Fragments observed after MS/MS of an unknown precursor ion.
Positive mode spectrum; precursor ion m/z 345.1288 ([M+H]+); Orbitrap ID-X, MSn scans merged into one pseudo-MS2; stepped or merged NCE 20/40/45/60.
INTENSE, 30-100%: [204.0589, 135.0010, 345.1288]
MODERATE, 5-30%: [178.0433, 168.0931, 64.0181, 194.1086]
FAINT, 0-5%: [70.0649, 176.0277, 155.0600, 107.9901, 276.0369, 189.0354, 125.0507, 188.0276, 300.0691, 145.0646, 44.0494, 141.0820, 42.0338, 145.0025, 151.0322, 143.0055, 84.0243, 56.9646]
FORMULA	C16H17FN6S
SMILES	Cc1nc(C)c(F)c(N2CCN(c3ncnc4sccc34)CC2)n1
